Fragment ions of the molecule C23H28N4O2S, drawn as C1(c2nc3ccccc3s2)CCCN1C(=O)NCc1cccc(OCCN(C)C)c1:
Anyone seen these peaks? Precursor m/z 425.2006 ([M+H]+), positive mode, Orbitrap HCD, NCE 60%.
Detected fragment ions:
70.065 (91), 71.073 (4), 72.081 (16), 136.022 (100), 173.030 (4), 175.045 (7), 186.037 (6), 188.053 (16), 231.059 (7)
